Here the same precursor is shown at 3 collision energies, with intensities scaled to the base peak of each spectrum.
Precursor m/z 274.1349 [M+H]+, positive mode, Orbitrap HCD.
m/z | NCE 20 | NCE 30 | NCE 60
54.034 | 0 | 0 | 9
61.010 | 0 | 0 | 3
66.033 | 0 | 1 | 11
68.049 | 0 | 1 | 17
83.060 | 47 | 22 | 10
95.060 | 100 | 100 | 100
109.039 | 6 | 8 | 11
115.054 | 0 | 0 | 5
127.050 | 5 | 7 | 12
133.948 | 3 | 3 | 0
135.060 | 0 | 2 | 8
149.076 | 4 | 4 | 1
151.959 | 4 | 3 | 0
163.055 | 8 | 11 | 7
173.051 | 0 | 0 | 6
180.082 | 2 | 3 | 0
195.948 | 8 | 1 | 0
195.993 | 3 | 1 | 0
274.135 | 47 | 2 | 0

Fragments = 163.055 C10H8FO+; 109.039 C5H5N2O+; 95.060 C5H7N2+; 83.060 C4H7N2+; 68.049 C4H6N+; 66.033 C4H4N+
Formula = C15H16FN3O
Smiles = C(=O)(NCc1cn[nH]c1C)C1CC1c1ccc(F)cc1
